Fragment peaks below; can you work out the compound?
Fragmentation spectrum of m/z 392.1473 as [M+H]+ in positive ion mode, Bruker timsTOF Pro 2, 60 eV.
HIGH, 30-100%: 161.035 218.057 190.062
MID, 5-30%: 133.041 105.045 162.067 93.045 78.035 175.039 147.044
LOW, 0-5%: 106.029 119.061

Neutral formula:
C19H17N7O3
Connectivity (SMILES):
Cn1cnc(-c2cccc(NC(=O)c3cnc4c(c3)c(=O)n(C)c(=O)n4C)c2)n1
